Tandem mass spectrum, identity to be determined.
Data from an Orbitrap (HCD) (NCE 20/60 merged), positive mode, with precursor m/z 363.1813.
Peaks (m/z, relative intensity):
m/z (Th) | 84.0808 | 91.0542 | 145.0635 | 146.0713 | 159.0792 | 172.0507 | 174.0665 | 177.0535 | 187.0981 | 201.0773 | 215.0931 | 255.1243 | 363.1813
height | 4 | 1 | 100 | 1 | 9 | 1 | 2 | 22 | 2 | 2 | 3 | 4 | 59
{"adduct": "[M+H]+", "formula": "C21H22N4O2", "smiles": "O=C(c1ccc(-n2cnnc2)cc1)N1CCC(C(O)c2ccccc2)CC1"}
